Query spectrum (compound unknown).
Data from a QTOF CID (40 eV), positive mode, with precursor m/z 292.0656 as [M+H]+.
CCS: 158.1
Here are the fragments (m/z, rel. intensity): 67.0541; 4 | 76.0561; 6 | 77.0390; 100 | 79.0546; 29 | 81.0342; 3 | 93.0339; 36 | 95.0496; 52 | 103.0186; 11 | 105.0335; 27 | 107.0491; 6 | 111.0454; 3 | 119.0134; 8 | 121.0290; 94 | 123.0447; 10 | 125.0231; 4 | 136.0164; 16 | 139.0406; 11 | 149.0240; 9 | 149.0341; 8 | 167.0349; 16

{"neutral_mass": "291.0577", "fragments": "107.0491 C7H7O+, 105.0335 C7H5O+, 95.0496 C6H7O+, 93.0339 C6H5O+, 79.0546 C6H7+, 77.0390 C6H5+, 76.0561 C3H7FN+", "formula": "C11H14FNO5S", "rdbe": "5", "groups": "carboxylic acid, methoxy, sulfonamide, benzene ring", "smiles": "COc1cc(C(=O)O)ccc1S(=O)(=O)N(C)CCF"}
